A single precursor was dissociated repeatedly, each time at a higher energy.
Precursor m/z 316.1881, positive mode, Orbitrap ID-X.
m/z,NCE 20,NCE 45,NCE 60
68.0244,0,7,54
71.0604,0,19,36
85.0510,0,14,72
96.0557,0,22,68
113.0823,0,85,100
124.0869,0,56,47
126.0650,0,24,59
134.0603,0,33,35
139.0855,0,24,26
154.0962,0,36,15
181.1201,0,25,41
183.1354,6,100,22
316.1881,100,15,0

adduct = [M+H]+
formula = C15H21N7O
smiles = n1c(NCC)nc(NCC)nc1NN=Cc1ccc(OC)cc1
